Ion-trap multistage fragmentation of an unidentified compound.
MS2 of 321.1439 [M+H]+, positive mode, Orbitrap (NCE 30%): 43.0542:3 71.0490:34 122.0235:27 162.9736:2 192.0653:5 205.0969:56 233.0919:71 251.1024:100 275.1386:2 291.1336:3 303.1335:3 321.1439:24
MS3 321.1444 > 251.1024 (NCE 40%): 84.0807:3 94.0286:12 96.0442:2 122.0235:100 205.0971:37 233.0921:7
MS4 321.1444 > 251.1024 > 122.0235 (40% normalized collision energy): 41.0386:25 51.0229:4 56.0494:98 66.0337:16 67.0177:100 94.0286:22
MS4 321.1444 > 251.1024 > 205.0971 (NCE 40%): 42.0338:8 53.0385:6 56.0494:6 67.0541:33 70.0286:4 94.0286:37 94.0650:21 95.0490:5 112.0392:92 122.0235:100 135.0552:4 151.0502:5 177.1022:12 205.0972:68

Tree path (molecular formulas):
C16H21N2O5+ -(C4H6O)-> C12H15N2O4+ -(C6H11NO2)-> C6H4NO2+
C16H21N2O5+ -(C4H6O)-> C12H15N2O4+ -(CH2O2)-> C11H13N2O2+
Determine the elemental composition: C16H20N2O5
Top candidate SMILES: O=C(O)C1CCCN(C(=O)c2ccnc(OC3CCOC3)c2)C1
